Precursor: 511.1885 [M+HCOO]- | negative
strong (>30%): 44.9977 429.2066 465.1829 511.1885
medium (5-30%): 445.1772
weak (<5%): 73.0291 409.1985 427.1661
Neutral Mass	466.1922
Formula	C25H32ClFO5
Fragments	465.1829 C25H31ClFO5-; 445.1772 C25H30ClO5-; 429.2066 C25H30FO5-; 427.1661 C25H28ClO4-; 44.9977 CHO2-
Neutral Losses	CH2O2 (formic acid from the adduct) to 465.1829
Class	Lipids and lipid-like molecules > Steroids and steroid derivatives > Pregnane steroids
Name	Clobetasol propionate
Smiles	CCC(=O)OC1(C(=O)CCl)C(C)CC2C3CCC4=CC(=O)C=CC4(C)C3(F)C(O)CC21C
Instrument	Orbitrap ID-X
Collision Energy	20% (normalized)
